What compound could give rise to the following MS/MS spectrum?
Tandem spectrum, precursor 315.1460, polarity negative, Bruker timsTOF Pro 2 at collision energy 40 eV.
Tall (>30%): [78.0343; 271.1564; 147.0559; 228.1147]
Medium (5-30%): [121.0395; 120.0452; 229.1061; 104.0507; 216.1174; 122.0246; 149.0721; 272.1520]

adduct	[M-H]-
formula	C16H20N4O3
smiles	Cc1nn(C)c(C)c1CC(C)NC(=O)c1cccc(C(=O)O)n1
